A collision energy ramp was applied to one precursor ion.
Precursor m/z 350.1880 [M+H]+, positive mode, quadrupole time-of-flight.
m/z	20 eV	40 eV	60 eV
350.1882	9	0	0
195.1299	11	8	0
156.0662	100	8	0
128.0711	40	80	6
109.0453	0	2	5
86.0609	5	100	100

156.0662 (C7H10NO3+) rules the low-energy spectrum, and 86.0609 (C4H8NO+) rules the high-energy one.
{"fragments": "195.1299 C11H16FN2+, 156.0662 C7H10NO3+, 128.0711 C6H10NO2+, 86.0609 C4H8NO+", "formula": "C18H24FN3O3", "smiles": "CC(=O)N1CCOCC1C(=O)N1CCN(Cc2cccc(F)c2)CC1", "name": "1-(3-{4-[(3-fluorophenyl)methyl]piperazine-1-carbonyl}morpholin-4-yl)ethan-1-one"}
